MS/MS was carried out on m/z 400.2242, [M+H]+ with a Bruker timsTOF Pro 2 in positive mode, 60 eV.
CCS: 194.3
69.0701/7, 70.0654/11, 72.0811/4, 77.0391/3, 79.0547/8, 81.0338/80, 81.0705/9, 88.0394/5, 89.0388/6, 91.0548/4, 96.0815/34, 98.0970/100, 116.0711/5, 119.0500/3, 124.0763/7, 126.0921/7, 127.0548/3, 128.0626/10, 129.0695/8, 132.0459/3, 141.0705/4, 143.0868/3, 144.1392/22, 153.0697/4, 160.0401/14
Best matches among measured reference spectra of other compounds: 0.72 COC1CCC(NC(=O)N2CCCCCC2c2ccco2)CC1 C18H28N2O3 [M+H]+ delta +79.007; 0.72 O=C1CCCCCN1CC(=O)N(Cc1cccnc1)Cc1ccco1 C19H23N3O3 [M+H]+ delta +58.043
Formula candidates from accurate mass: C20H34FN3S2 (-2.2 ppm), C22H29N3O4 (+2.8 ppm), C12H27F2N9O4 (+3.8 ppm), C18H35ClFNO5 (-4.6 ppm), C17H35F2N3OS2 (-5.1 ppm); 64 CHNOPSFCl formulas within 10 ppm
Deduce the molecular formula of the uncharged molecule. C22H29N3O4
Formula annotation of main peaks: 160.0401 C9H6NO2+, 144.1392 C8H18NO+, 98.0970 C6H12N+, 96.0815 C6H10N+, 81.0338 C5H5O+
Key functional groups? amide, urea, benzene ring, piperidine, furan
Please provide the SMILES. CCOCC1CCCN(C(=O)NCc2cccc(C(=O)NCc3ccco3)c2)C1
